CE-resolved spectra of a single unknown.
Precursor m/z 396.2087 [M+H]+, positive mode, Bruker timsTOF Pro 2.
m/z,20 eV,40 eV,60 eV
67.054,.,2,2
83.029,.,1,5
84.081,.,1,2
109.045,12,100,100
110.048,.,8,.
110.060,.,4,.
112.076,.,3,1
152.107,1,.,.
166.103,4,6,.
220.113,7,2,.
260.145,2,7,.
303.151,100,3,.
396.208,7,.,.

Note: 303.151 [C17H20FN2O2+] is the top peak at low CE, replaced by 109.045 [C7H6F+] once the energy is high.
Formula: C23H26FN3O2
Smiles: O=C(Nc1ccccc1)N1CCC(C(=O)N(Cc2ccc(F)cc2)C2CC2)CC1
Name: N4-cyclopropyl-N4-[(4-fluorophenyl)methyl]-N1-phenylpiperidine-1,4-dicarboxamide
